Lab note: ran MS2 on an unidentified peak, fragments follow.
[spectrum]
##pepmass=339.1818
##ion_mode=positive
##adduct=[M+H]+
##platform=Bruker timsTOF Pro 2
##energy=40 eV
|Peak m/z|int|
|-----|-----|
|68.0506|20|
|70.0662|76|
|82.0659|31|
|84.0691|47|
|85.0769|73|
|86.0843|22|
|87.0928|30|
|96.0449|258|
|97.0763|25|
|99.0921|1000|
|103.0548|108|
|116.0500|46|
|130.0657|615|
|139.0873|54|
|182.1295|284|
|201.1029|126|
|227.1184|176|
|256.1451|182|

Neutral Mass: 338.1743
Precursor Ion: C19H23N4O2+
Fragments: 182.1295 C9H16N3O+, 130.0657 C9H8N+, 99.0921 C5H11N2+
Formula: C19H22N4O2
Rdbe: 11
Groups: amide; tertiary amine; nitrile; benzene ring; piperazine
Smiles: Cc1cc(CN2CCN(C(=O)CCc3ccc(C#N)cc3)CC2)on1
